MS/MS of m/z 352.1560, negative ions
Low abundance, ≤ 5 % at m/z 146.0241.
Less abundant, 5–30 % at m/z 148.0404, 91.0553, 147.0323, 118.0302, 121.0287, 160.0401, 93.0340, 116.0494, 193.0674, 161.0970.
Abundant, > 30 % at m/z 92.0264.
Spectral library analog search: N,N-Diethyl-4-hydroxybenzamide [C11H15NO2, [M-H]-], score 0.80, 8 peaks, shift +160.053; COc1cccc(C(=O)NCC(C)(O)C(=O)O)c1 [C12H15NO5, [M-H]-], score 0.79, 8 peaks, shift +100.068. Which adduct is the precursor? [M-H]-. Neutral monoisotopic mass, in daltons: 353.1627. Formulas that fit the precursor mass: C21H23NO4 (+1.6 ppm), C14H20F5N5 (-1.7 ppm), C10H23N7O7 (-7.4 ppm), C11H24ClF4N5O (+7.7 ppm); 50 CHNOPSFCl formulas within 10 ppm. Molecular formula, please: C21H23NO4. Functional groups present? carboxylic acid, amide, benzene ring. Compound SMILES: OC(=O)C(Cc1ccccc1)NC(=O)c1cccc(OC2CCCC2)c1. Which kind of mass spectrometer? Bruker timsTOF Pro 2. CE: 60 eV. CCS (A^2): 190.5.
